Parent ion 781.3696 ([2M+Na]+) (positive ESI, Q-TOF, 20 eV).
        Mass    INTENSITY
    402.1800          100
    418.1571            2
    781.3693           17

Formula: C22H25N3O3
Precursor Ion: C44H50N6NaO6+
